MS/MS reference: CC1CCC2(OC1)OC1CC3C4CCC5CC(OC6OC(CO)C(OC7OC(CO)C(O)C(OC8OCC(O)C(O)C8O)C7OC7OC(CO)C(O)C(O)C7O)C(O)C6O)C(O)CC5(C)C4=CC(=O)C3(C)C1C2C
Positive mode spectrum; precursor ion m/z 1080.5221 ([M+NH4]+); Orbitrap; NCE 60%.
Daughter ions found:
> 30 % at m/z 85.0281	97.0282	69.0331	105.0694	69.0697	73.0282	91.0540	95.0852.
